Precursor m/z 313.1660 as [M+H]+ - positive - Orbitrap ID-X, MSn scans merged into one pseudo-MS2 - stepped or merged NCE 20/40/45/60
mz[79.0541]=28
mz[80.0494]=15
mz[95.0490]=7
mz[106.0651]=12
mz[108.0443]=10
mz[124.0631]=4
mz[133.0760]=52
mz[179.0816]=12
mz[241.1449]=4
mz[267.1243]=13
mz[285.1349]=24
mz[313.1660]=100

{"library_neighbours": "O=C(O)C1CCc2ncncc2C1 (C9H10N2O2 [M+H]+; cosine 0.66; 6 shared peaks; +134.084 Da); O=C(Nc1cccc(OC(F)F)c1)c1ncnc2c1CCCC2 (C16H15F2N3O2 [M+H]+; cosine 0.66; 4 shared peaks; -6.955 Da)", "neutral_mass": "312.1586", "candidate_formulas": "C17H20N4O2 (+0.3 ppm), C9H24N6O4S (+2.4 ppm), C14H21FN4O3 (-3.3 ppm), C12H20F4N4O (+4.5 ppm); 16 CHNOPSFCl formulas within 5 ppm", "formula": "C17H20N4O2", "precursor_ion": "C17H21N4O2+", "fragments": "285.1349 C15H17N4O2+, 133.0760 C8H9N2+, 80.0494 C5H6N+", "rdbe": "10", "smiles": "CCOc1cc(CNC(=O)c2ncnc3c2CCCC3)ccn1"}
